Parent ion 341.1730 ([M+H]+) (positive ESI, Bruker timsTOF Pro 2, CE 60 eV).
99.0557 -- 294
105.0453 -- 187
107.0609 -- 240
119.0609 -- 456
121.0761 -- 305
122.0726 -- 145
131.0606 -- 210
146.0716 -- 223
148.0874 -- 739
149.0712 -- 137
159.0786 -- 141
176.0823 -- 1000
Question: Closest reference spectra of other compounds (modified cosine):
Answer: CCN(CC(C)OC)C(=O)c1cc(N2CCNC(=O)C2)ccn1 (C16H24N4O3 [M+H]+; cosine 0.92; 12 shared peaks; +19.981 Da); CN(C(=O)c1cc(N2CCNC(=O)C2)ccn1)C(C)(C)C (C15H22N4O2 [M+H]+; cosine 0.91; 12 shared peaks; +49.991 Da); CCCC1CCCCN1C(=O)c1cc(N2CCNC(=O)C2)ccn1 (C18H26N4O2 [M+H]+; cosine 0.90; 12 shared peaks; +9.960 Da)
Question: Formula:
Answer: C17H20N6O2
Question: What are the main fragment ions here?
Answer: 176.0823 C9H10N3O+, 148.0874 C8H10N3+, 146.0716 C8H8N3+, 131.0606 C8H7N2+, 121.0761 C7H9N2+, 119.0609 C7H7N2+, 107.0609 C6H7N2+, 99.0557 C4H7N2O+
Question: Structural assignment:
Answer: c12cc(NC(=O)c3cc(N4CCNC(=O)C4)ccn3)nn1CCCC2
